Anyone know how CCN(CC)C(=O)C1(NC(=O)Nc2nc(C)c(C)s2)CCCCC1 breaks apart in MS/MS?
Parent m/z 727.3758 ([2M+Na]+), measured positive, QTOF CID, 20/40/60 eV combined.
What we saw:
dominant, 30-100%: 375.183,221.162. intermediate, 5-30%: 247.143,302.093,151.030,727.368.
